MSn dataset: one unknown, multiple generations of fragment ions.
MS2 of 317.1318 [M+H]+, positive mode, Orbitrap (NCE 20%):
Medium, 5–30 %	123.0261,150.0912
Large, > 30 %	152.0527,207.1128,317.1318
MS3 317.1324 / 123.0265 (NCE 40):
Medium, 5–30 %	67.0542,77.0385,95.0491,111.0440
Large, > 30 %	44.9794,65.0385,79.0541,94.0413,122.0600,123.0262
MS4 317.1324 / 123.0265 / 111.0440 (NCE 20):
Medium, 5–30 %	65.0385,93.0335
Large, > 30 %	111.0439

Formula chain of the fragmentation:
C17H21N2O2S+, minus C10H14N2O2 gives C7H7S+
Which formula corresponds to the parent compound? C17H20N2O2S. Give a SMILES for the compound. CCOc1ccc(NC(=O)CN2CCc3sccc3C2)cc1. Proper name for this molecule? N-(4-ethoxyphenyl)-2-{4H,5H,6H,7H-thieno[3,2-c]pyridin-5-yl}acetamide.
